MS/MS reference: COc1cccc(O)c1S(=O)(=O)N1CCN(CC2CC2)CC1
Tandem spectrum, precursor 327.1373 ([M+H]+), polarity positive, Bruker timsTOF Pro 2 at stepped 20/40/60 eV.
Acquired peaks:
mz,intensity,formula
70.0651,2,C4H8N+
85.0758,3,C4H9N2+
87.0917,15,C4H11N2+
96.0808,2,C6H10N+
97.0761,5,C5H9N2+
98.0967,19,C6H12N+
99.0926,10,C5H11N2+
111.0918,2,C6H11N2+
125.1079,7,C7H13N2+
141.1392,100,C8H17N2+
327.1378,44,C15H23N2O4S+
